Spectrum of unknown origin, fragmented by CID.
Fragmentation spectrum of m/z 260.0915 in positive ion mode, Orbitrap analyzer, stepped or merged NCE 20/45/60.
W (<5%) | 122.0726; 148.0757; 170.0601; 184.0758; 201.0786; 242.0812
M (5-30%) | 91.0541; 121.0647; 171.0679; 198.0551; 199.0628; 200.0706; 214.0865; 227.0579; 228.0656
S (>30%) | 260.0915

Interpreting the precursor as [M+H]+ gives M = 260.0915 - 1.0073, i.e. 259.0842 Da.
Of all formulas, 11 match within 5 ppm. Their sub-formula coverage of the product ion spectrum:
C12H15F2NOS -0.1 ppm, 52%
C14H13NO4 -0.9 ppm, 100%
C6H15ClFN5O3 -2.0 ppm, 93%
C8H14N5O3P +3.1 ppm, 61%
The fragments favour C14H13NO4 (-0.9 ppm; RDBE 9).
Proposed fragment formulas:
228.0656 C13H10NO3+, loss of methanol (CH4O)
227.0579 C13H9NO3+, loss of CH5O
214.0865 C13H12NO2+, loss of formic acid (or H2O + CO) (CH2O2)
200.0706 C12H10NO2+, loss of C2H4O2
199.0628 C12H9NO2+, loss of C2H5O2
198.0551 C12H8NO2+, loss of C2H6O2
171.0679 C11H9NO+, loss of C3H5O3
121.0647 C8H9O+, loss of C6H5NO3
91.0541 C7H7+, loss of C7H7NO4
Pieces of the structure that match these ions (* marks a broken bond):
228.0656 *c1ccc(C)cc1-n1cc(C(=O)O)ccc1=O
227.0579 *c1ccc(C)cc1-n1cc(C(=O)O)ccc1=O
214.0865 *c1ccc(=O)n(-c2cc(C)ccc2OC)c1
121.0647 *c1cc(C)ccc1OC
This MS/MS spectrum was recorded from c1cc(C(=O)O)cn(-c2cc(C)ccc2OC)c1=O, which has the formula C14H13NO4.
